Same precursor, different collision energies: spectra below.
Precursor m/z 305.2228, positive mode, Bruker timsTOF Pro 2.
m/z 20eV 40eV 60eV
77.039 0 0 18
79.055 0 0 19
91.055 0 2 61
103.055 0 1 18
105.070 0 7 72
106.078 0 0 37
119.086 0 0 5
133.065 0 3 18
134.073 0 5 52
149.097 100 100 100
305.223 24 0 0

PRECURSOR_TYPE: [M+H]+
Propose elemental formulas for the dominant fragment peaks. 149.097 C10H13O+, 134.073 C9H10O+, 133.065 C9H9O+, 106.078 C8H10+, 105.070 C8H9+, 103.055 C8H7+, 91.055 C7H7+, 79.055 C6H7+
Formula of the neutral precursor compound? C18H28N2O2
Enter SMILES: CNC(=O)CC1CCN(Cc2cc(C)c(OC)c(C)c2)CC1
